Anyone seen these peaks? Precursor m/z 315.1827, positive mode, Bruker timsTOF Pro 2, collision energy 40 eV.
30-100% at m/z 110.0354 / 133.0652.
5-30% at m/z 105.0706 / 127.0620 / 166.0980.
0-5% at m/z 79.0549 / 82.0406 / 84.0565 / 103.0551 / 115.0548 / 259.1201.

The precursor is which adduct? [M+H]+
Which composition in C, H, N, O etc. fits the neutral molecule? C17H22N4O2
Which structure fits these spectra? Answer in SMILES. CC(C)Cn1cc(NC(=O)NC2CCc3c(O)cccc32)cn1
